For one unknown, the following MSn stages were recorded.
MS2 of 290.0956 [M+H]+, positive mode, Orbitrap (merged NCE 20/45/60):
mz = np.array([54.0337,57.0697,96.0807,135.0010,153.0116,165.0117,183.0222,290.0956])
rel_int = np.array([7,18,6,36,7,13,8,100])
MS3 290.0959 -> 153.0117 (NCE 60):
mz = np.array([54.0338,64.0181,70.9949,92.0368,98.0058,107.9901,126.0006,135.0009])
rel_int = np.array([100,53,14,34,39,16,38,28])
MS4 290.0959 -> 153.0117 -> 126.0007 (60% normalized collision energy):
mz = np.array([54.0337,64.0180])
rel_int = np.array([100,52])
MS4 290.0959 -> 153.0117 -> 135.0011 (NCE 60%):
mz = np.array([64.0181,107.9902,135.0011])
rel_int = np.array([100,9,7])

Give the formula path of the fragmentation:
C14H16N3O2S+ -(C8H11NO)-> C6H5N2OS+ -(CHN)-> C5H4NOS+
C14H16N3O2S+ -(C8H11NO)-> C6H5N2OS+ -(H2O)-> C6H3N2S+
Q: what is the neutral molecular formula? C14H15N3O2S. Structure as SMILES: CC(C)(C)c1cc(Cn2cnc3sccc3c2=O)no1.
